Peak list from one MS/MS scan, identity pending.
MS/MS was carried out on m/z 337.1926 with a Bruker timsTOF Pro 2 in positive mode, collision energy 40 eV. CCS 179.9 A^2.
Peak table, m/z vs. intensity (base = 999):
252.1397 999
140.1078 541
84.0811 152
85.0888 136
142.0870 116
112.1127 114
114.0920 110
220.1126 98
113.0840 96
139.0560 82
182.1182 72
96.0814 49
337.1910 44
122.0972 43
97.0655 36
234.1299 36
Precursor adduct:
[M+H]+
Mass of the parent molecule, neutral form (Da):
336.1849
What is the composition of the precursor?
C18H26FN2O3+
Which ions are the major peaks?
252.1397 C14H19FNO2+; 140.1078 C8H14NO+; 84.0811 C5H10N+
Hallmark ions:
84.0811 = tetrahydropyridinium (piperidine type)
Empirical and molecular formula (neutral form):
C18H25FN2O3
How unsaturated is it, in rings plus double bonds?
7
Propose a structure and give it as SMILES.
O=C(NC1CC1)C(O)C1CCN(CCOc2ccc(F)cc2)CC1
